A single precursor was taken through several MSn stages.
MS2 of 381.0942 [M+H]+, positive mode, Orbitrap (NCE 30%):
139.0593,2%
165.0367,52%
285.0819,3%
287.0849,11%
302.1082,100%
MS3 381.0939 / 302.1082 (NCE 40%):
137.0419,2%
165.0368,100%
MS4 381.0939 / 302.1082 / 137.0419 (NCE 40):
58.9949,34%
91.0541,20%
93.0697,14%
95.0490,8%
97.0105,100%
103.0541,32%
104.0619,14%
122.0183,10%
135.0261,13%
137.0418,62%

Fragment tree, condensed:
C17H21N2O4S2+, minus CH3O2S gives C16H18N2O2S+, minus C8H9N2O2 gives C8H9S+
1. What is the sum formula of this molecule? C17H20N2O4S2
2. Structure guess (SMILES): O=S(C)(=O)Nc1cc(NC(=O)c2csc3c2CCCC3)ccc1OC
